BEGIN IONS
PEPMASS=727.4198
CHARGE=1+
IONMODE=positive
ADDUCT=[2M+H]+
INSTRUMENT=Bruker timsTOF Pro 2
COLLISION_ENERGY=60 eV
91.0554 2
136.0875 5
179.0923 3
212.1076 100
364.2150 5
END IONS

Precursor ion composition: C42H51N10O2+
Proposed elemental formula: C21H25N5O
Groups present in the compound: amide; benzene ring
SMILES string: C(=O)(NCCc1nnc2n1CCC2)c1cc(C)n(Cc2ccccc2)c1C
